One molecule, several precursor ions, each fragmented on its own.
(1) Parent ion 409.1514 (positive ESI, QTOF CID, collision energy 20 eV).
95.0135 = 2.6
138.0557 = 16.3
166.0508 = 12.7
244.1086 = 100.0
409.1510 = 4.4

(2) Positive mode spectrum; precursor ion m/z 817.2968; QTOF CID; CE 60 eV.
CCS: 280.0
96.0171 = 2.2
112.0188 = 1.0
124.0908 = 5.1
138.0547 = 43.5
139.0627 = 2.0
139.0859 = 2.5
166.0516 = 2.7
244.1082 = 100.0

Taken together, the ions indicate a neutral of 408.1441 from 409.1514 as [M+H]+; 408.1448 from 817.2968 as [2M+H]+.
{"formula": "C21H20N4O5", "fragments": "from the [2M+H]+ precursor, 244.1082 C13H14N3O2+, 138.0547 C7H8NO2+", "smiles": "c1(NC(=O)C(C)NC(=O)c2ccoc2)ccc(NC(=O)c2cccnc2)c(OC)c1"}
